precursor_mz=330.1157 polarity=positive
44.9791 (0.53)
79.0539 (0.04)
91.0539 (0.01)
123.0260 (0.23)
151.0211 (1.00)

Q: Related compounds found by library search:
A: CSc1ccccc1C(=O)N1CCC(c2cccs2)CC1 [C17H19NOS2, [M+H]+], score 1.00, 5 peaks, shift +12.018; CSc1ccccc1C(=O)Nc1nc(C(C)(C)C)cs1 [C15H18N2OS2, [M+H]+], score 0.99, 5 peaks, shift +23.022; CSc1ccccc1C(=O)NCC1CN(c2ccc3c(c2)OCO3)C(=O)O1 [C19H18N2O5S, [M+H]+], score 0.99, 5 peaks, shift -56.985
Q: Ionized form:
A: [M+H]+
Q: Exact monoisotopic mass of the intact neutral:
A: 329.1086
Q: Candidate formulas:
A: C18H19NO3S (-0.4 ppm), C13H26Cl2NO2P (+1.8 ppm), C11H19N7OS2 (-2.5 ppm), C10H18ClF6N3 (-2.8 ppm); 28 CHNOPSFCl formulas within 5 ppm
Q: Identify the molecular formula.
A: C18H19NO3S
Q: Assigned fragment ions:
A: 151.0211 C8H7OS+; 123.0260 C7H7S+; 44.9791 CHS+
Q: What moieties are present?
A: amide; thioether; benzene ring
Q: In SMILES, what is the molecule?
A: CCC1(C)Oc2ccc(NC(=O)c3ccccc3SC)cc2O1
Q: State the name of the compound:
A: N-(2-ethyl-2-methyl-1,3-benzodioxol-5-yl)-2-(methylsulfanyl)benzamide
Q: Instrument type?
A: Orbitrap ID-X
Q: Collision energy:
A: NCE 60%
